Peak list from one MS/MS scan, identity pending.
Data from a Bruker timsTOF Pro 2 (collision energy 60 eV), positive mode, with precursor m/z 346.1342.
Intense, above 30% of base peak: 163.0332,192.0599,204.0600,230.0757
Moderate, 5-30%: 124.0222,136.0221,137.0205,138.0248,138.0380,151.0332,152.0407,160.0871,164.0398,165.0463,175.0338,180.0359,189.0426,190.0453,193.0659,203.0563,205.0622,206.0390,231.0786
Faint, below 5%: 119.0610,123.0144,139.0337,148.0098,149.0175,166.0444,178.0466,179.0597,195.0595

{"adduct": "[M+H]+", "formula": "C16H19N5O2S", "smiles": "COC1CC(c2nnc(C)o2)N(c2nc(C)nc3scc(C)c23)C1"}
